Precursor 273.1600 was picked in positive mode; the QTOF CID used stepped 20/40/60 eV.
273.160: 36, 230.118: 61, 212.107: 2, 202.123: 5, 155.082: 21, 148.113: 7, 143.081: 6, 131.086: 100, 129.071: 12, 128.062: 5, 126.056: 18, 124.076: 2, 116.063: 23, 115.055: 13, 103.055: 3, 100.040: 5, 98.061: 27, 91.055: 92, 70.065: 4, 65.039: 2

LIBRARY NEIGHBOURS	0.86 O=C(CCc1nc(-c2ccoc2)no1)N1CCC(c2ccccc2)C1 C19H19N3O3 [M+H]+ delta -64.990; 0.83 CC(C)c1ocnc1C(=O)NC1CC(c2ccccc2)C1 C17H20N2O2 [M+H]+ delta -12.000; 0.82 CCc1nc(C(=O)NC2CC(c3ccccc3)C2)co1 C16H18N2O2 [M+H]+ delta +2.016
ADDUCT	[M+H]+
FORMULA	C16H20N2O2
SMILES	CN1CC(C(=O)NCC2CC2c2ccccc2)CC1=O
